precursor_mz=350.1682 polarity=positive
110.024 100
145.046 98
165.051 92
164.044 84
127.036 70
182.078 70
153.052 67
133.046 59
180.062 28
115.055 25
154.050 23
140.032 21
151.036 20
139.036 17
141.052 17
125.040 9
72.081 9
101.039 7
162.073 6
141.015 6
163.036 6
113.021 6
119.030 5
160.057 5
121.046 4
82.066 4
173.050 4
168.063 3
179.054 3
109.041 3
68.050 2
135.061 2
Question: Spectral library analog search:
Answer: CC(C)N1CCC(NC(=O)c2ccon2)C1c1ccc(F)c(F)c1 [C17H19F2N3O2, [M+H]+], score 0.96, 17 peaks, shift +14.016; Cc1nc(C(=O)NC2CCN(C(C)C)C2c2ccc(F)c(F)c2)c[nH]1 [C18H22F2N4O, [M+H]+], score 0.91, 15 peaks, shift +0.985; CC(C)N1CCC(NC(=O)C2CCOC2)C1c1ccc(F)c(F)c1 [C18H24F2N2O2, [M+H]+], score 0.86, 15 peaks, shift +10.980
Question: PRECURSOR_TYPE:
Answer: [M+H]+
Question: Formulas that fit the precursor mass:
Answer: C15H22F3N3O3 (-1.2 ppm), C18H21F2N3O2 (+2.1 ppm), C10H25F2N5O4S (+4.0 ppm), C14H27ClF3NO3 (-6.4 ppm), C14H17F2N9 (+9.8 ppm); 52 CHNOPSFCl formulas within 10 ppm
Question: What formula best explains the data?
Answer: C18H21F2N3O2
Question: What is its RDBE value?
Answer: 9
Question: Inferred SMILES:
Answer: Cc1cc(C(=O)NC2CCN(C(C)C)C2c2ccc(F)c(F)c2)no1
Question: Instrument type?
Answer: Bruker timsTOF Pro 2
Question: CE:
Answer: 60 eV
Question: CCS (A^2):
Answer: 184.0
